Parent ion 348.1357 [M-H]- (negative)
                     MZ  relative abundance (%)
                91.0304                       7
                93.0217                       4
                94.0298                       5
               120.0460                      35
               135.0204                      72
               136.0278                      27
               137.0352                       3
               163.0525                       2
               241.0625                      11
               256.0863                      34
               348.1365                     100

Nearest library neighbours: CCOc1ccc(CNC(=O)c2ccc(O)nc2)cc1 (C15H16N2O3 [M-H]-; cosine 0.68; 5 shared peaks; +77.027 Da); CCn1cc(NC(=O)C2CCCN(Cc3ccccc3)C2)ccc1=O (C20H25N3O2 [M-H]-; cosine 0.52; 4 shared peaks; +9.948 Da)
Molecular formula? C20H19N3O3
How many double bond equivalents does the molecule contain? 13
Which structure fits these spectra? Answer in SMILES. n1cc(C(=O)NC(C)c2ccc(OCc3cccnc3)cc2)ccc1O
Compound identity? 6-hydroxy-N-(1-{4-[(pyridin-3-yl)methoxy]phenyl}ethyl)pyridine-3-carboxamide
Which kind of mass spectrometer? Bruker timsTOF Pro 2
Energy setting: 20/40/60 eV combined
CCS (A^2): 190.3
